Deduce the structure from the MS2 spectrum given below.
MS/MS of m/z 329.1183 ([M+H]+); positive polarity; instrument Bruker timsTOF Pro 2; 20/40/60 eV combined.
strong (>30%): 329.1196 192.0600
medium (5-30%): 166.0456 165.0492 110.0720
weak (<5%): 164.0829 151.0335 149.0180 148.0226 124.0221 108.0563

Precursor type [M+H]+; M(neutral) = 329.1183 - 1.0073 = 328.1110 Da.
67 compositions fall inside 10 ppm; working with C15H16N6OS (+1.2 ppm; RDBE 11).
Main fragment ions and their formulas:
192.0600 C9H10N3S+, loss of C6H7N3O
149.0180 C7H5N2S+, loss of C8H12N4O
110.0720 C5H8N3+, loss of C10H9N3OS
Identified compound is 1-(1-methyl-1H-pyrazol-4-yl)-3-({7-methylthieno[3,2-d]pyrimidin-4-yl}amino)pyrrolidin-2-one; C15H16N6OS; C1CC(Nc2ncnc3c(C)csc23)C(=O)N1c1cnn(C)c1
